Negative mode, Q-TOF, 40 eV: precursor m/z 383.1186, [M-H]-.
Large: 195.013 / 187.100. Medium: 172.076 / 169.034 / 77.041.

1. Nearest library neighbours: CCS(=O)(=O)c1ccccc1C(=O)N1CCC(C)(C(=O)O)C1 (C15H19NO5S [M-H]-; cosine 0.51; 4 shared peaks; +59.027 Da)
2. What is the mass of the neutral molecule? 384.1256
3. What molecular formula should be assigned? C19H20N4O3S
4. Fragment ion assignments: 195.013 C9H7O3S-; 187.100 C10H11N4-; 77.041 C6H5-
5. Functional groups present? amide, sulfone, benzene ring
6. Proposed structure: CCS(=O)(=O)c1ccccc1C(=O)Nc1cccc(-c2nnc(C)n2C)c1
7. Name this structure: N-[3-(4,5-dimethyl-4H-1,2,4-triazol-3-yl)phenyl]-2-(ethanesulfonyl)benzamide
